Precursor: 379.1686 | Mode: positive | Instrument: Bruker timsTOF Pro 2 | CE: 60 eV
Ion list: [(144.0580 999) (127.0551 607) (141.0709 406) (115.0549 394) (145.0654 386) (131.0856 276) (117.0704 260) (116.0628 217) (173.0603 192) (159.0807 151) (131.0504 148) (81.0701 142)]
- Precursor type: [M+H]+
- Molecular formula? C19H26N2O4S
- Inferred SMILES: CS(=O)(=O)C1CCC(NC(=O)N2CC=C(c3ccc(O)cc3)CC2)CC1
